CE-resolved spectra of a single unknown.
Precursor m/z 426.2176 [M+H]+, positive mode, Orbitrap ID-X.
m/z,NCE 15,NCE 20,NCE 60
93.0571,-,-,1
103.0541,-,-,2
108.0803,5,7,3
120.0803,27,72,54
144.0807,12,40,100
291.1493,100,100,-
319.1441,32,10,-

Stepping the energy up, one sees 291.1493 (C19H19N2O+) lose its lead to 144.0807 (C10H10N+).
{"fragments": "319.1441 C20H19N2O2+; 291.1493 C19H19N2O+; 144.0807 C10H10N+; 120.0803 C8H10N+", "formula": "C27H27N3O2", "smiles": "Cc1[nH]c2ccccc2c1CC(=O)NC(Cc1ccccc1)C(=O)N(C)c1ccccc1", "name": "pf74"}
